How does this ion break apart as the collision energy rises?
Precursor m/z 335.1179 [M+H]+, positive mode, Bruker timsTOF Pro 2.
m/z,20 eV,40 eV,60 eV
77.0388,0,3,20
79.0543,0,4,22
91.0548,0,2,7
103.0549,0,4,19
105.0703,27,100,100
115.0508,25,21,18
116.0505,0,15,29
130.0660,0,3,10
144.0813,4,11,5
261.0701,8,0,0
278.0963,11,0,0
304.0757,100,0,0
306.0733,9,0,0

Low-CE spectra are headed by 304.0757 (C14H14N3O3S+); high-CE spectra are headed by 105.0703 (C8H9+).
Peak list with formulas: 304.0757 C14H14N3O3S+; 278.0963 C13H16N3O2S+; 115.0508 C4H7N2O2+; 105.0703 C8H9+; 103.0549 C8H7+; 79.0543 C6H7+; 77.0388 C6H5+. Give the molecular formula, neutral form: C15H18N4O3S. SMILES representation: CNC(=O)NC(=O)CSc1nnc(CC(C)c2ccccc2)o1.
